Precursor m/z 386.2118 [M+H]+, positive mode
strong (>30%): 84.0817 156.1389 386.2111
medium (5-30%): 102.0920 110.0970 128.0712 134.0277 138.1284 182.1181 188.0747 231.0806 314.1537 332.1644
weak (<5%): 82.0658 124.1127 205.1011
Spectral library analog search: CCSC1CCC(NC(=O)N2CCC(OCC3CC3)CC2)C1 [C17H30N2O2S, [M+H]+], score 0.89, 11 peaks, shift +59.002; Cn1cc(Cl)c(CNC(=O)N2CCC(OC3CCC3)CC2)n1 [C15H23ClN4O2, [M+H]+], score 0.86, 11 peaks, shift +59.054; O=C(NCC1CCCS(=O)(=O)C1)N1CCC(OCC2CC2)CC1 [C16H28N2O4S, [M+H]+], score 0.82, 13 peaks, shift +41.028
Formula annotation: C18H31N3O4S
IHD? 5
Substructures: sulfonamide, urea, piperidine
Tentative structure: O=C(NC1CCCN(S(=O)(=O)C2CC2)C1)N1CCCC(OC2CCC2)C1
Instrument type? Bruker timsTOF Pro 2
Which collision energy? 20/40/60 eV combined
Collision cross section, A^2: 188.3
